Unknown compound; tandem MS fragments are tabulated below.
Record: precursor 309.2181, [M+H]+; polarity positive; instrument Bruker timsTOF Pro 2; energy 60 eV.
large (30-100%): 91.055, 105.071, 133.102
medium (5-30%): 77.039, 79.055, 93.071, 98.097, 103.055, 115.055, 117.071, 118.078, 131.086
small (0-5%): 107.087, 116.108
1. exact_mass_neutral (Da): 308.2100
2. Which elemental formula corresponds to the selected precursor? C17H29N2O3+
3. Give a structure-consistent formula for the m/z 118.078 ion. C9H10+
4. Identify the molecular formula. C17H28N2O3
5. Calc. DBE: 5
6. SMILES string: Cc1cc(C)c(CNC(=O)N(CC(C)O)C(C)CO)c(C)c1
